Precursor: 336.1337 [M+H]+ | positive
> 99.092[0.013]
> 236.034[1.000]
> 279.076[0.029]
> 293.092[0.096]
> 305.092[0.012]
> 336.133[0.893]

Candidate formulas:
C14H17F4N3O2 (+2.2 ppm), C13H22ClF4NO2 (-3.3 ppm), C14H20F3N3OS (-4.5 ppm), C11H22ClN7OS (-9.2 ppm), C12H25F3NO2PS (-9.4 ppm); 59 CHNOPSFCl formulas within 10 ppm
MolecularFormula:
C14H17F4N3O2
Write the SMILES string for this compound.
CN1CCN(C(=O)c2ccc(OCC(F)(F)C(F)F)nc2)CC1
Common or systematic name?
1-methyl-4-[6-(2,2,3,3-tetrafluoropropoxy)pyridine-3-carbonyl]piperazine
Which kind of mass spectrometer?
Bruker timsTOF Pro 2
Collision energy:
20 eV
Collision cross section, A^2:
183.8
